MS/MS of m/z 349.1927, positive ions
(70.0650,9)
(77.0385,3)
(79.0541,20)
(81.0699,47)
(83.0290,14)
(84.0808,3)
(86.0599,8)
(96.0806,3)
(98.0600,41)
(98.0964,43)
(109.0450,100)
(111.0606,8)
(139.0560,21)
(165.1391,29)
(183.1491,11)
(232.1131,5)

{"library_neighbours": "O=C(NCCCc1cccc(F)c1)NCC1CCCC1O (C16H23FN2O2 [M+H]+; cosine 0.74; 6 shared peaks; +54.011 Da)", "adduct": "[M+H]+", "candidate_formulas": "C19H25FN2O3 (+1.4 ppm), C15H29F4O2P (+3.7 ppm), C14H25F5N2O2 (+5.2 ppm); 40 CHNOPSFCl formulas within 10 ppm", "formula": "C19H25FN2O3", "precursor_ion": "C19H26FN2O3+", "smiles": "C1CCCC(CN2CCCC2=O)N1C(=O)Cc1cc(F)ccc1OC", "instrument": "Bruker timsTOF Pro 2", "collision_energy": "60 eV", "ccs": "180.4"}
